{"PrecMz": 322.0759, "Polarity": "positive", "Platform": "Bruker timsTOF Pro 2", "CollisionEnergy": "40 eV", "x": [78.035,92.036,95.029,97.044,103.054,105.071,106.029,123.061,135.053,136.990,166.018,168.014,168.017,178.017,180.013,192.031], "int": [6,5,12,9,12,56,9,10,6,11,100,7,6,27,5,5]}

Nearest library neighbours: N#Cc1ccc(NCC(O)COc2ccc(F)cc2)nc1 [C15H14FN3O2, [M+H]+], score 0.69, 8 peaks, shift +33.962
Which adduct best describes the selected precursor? [M+H]+
Mass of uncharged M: 321.0680
Proposed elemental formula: C15H13ClFN3O2
Give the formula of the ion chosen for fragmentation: C15H14ClFN3O2+
Write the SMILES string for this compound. N#Cc1cnc(NCC(O)COc2ccc(F)cc2)c(Cl)c1
